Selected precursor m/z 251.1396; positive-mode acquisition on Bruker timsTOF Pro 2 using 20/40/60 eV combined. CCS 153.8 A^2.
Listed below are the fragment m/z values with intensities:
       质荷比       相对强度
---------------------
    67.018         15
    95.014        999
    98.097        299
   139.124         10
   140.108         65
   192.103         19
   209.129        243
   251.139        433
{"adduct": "[M+H]+", "formula": "C13H18N2O3", "smiles": "CC(=O)N1CCC(CNC(=O)c2ccoc2)CC1"}
